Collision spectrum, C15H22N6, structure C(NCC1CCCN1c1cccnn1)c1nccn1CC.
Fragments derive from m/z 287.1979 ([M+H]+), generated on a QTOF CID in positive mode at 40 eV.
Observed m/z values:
Abundant (>30%) | 109.0764 [C6H9N2+], 162.1029 [C9H12N3+]
Less abundant (5-30%) | 81.0455 [C4H5N2+], 120.0559 [C6H6N3+], 134.0717 [C7H8N3+], 148.0876 [C8H10N3+], 160.0875 [C9H10N3+], 174.1028 [C10H12N3+], 191.1297 [C10H15N4+]
Low abundance (<5%) | 96.0815 [C6H10N+]
